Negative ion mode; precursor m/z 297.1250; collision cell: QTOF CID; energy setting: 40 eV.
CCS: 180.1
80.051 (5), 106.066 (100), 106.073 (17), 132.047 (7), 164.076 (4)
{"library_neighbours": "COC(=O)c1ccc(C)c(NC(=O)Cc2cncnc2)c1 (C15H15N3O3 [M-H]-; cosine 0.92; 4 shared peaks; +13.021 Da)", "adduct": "[M-H]-", "candidate_formulas": "C17H18N2O3 (+1.8 ppm), C15H15FN6 (-6.5 ppm), C9H23ClN6OS (-6.6 ppm), C14H22N2O3S (-9.5 ppm); 34 CHNOPSFCl formulas within 10 ppm", "formula": "C17H18N2O3", "rdbe": "10", "smiles": "COC(=O)c1cc(NC(=O)Cc2ccc(C)nc2)ccc1C", "name": "methyl 2-methyl-5-[2-(6-methylpyridin-3-yl)acetamido]benzoate"}
